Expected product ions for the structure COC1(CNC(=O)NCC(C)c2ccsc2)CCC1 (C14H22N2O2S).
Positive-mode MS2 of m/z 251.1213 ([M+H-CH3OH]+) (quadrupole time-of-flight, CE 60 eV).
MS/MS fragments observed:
67.054	6	C5H7+
79.054	3	C6H7+
84.081	5	C5H10N+
85.011	7	C4H5S+
91.054	6
97.011	100	C5H5S+
125.042	4	C7H9S+
CCS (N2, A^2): 153.7
